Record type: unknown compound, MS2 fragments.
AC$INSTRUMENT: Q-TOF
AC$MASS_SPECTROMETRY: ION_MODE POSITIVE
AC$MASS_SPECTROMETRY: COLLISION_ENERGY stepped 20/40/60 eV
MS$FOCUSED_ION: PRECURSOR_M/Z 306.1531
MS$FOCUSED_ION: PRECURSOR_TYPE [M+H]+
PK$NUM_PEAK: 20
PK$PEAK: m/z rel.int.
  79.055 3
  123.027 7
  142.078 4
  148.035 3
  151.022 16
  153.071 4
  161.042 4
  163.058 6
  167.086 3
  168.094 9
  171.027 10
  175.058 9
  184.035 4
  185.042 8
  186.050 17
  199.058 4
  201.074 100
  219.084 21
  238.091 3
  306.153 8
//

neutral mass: 305.1449
precursor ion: C17H24NO2S+
fragments: 219.084 C13H15OS+, 201.074 C13H13S+, 186.050 C12H10S+
formula: C17H23NO2S
rdbe: 7
groups: amide, alcohol, thioether, benzene ring, pyrrolidine
smiles: Cc1ccc(SC2CCCC2)c(C(=O)N2CCC(O)C2)c1
